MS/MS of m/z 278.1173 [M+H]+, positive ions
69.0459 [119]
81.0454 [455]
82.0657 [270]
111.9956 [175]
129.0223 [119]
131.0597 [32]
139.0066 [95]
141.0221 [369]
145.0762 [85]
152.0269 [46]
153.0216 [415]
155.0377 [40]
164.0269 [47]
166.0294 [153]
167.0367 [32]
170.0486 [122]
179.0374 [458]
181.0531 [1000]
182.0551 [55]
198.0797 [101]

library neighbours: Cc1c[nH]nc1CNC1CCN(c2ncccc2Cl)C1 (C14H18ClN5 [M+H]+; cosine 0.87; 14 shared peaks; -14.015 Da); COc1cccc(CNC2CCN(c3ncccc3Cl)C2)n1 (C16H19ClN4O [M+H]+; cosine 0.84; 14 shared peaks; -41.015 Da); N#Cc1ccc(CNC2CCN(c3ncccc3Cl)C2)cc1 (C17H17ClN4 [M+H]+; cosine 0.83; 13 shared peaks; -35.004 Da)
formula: C13H16ClN5
groups: secondary amine; pyridine; pyrrolidine; imidazole; aryl chloride
smiles: N1(c2ncccc2Cl)CCC(NCc2ncc[nH]2)C1
instrument: Bruker timsTOF Pro 2
collision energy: 40 eV
ccs: 157.7
